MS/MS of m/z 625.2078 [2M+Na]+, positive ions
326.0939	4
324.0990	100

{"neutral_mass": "301.1096", "formula": "C12H19N3O4S", "fragments": "324.0990 C12H19N3NaO4S+", "rdbe": "5", "instrument": "Bruker timsTOF Pro 2", "collision_energy": "stepped 20/40/60 eV", "ccs": "250.5"}
